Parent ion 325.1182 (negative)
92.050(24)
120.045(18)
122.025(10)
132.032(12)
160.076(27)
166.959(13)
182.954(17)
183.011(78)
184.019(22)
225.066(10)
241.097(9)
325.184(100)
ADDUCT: [M-H]-
NEUTRAL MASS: 326.1267
FORMULA: C18H18N2O4
INSTRUMENT: Orbitrap ID-X
COLLISION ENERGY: NCE 45%
